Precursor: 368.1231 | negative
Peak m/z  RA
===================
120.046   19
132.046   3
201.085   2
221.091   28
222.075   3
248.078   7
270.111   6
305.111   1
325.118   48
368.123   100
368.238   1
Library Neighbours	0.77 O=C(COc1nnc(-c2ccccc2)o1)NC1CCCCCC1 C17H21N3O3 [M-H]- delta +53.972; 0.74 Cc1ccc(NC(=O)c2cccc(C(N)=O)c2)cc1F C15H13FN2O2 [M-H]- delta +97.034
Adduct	[M-H]-
Candidate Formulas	C10H18F3N9OS (-0.9 ppm), C17H18F3N3O3 (+0.9 ppm), C11H23N5O7S (-3.9 ppm), C23H16FN3O (+7.1 ppm), C22H18F3NO (-9.9 ppm); 93 CHNOPSFCl formulas within 10 ppm
Formula	C17H18F3N3O3
Smiles	O=C(COc1nnc(-c2ccccc2)o1)NC1CCCC(C(F)(F)F)C1
Instrument	Bruker timsTOF Pro 2
Collision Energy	20 eV
Ccs	189.6
